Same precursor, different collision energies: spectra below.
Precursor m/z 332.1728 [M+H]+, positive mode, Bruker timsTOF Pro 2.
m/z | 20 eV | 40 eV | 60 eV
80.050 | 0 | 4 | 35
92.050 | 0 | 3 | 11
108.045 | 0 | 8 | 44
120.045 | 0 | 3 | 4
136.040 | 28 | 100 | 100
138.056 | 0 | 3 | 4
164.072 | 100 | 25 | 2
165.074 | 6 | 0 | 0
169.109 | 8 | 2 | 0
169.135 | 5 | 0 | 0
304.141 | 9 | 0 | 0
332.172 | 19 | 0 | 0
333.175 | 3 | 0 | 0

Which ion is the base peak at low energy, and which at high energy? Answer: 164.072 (C9H10NO2+) and 136.040 (C7H6NO2+), respectively.
1. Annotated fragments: 164.072 C9H10NO2+, 136.040 C7H6NO2+, 108.045 C6H6NO+, 92.050 C6H6N+, 80.050 C5H6N+
2. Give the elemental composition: C16H21N5O3
3. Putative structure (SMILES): O(C)C1CN(C(=O)c2ccc(C)nc2OCC)CC1c1c[nH]nn1
